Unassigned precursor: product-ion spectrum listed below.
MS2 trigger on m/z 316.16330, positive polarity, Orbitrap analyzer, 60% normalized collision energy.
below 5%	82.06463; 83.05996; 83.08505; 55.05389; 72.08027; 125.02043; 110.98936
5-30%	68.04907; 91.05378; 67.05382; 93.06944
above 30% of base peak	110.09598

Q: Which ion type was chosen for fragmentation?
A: [M+H]+
Q: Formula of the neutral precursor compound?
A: C15H20F3N3O
Q: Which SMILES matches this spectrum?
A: Cc1cnn(C2CC3CCC(C2)N3C(=O)CCC(F)(F)F)c1
